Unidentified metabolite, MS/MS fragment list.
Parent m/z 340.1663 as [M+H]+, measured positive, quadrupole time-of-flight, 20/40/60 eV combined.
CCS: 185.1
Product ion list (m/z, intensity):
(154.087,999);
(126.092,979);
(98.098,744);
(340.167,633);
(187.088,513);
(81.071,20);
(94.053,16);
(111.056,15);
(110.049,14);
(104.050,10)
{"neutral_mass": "339.1583", "precursor_ion": "C19H22N3O3+", "formula": "C19H21N3O3", "groups": "amide, lactam, benzene ring, pyridine", "smiles": "O=C(CN1CCCCCC1=O)Nc1cnccc1Oc1ccccc1", "name": "2-(2-oxoazepan-1-yl)-N-(4-phenoxypyridin-3-yl)acetamide"}
